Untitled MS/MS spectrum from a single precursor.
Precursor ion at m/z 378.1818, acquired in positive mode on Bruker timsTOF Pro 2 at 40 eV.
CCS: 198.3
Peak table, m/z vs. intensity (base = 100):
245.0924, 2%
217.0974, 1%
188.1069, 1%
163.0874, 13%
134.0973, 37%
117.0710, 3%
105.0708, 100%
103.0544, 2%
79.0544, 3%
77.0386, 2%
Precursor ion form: [M+H]+. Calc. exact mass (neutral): 377.1739. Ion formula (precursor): C22H24N3O3+. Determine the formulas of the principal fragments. 163.0874 C9H11N2O+, 134.0973 C9H12N+, 105.0708 C8H9+. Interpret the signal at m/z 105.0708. C8H9+. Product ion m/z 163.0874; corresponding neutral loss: C13H13NO2. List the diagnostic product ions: 77.0386 = phenyl. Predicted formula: C22H23N3O3. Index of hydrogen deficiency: 13. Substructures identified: amide, lactam, benzene ring. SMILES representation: O=C1CCc2cc(NC(=O)C3CC(=O)N(CCc4ccccc4)C3)ccc2N1. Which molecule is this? 5-oxo-N-(2-oxo-1,2,3,4-tetrahydroquinolin-6-yl)-1-(2-phenylethyl)pyrrolidine-3-carboxamide.
